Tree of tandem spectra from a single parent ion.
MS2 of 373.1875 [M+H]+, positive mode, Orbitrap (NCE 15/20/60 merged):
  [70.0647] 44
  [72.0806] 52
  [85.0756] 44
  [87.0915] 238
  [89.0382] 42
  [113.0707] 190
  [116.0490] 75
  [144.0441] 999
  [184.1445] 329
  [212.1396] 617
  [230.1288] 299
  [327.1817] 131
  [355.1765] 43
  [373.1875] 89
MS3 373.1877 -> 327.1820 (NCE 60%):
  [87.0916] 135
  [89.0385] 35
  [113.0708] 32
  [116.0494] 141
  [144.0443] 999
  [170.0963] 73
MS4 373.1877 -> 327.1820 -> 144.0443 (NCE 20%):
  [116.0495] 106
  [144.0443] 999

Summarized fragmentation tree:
C19H25N4O4+ -(CH2O2)-> C18H23N4O2+ -(C9H17N3O)-> C9H6NO+
Question: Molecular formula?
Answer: C19H24N4O4
Question: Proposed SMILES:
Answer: CC(C)C(NC(=O)N1CCN(C(=O)c2cc3ccccc3[nH]2)CC1)C(=O)O
Question: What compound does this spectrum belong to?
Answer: N-{[4-(1H-indol-2-ylcarbonyl)piperazin-1-yl]carbonyl}-L-valine
